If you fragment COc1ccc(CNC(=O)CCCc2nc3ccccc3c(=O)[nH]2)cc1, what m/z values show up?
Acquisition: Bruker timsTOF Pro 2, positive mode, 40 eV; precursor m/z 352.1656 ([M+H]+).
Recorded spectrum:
77.0395 <3>
91.0552 <3>
121.0655 <100>
187.0872 <14>
215.0821 <6>
CCS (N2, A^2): 189.4
